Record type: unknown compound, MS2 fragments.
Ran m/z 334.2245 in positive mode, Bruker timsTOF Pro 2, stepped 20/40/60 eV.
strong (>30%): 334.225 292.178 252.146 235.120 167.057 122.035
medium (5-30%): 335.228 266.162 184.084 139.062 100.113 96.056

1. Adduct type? [M+H]+
2. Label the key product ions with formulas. 292.178 C14H22N5O2+; 252.146 C11H18N5O2+; 235.120 C11H15N4O2+; 184.084 C6H10N5O2+; 167.057 C6H7N4O2+; 139.062 C5H7N4O+; 122.035 C5H4N3O+; 96.056 C4H6N3+
3. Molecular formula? C17H27N5O2
4. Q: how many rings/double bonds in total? 7
5. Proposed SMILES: N(C(=O)Nc1cnn(CC(=O)NC2CCCC2)c1)C(CC)CC=C
